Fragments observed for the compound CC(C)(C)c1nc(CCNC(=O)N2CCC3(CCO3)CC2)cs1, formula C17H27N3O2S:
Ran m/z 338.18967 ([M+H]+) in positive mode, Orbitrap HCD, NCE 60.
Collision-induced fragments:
42.03373[82] (C2H4N+) | 56.04930[56] (C3H6N+) | 57.06972[47] (C4H9+) | 85.01032[81] | 91.05396[67] (C7H7+) | 93.06961[51] (C7H9+) | 112.02130[330] (C5H6NS+) | 130.06488[65] | 153.06048[328] (C8H11NS+) | 168.08408[999] (C9H14NS+) | 180.04552[84] | 211.09009[469] (C10H15N2OS+)
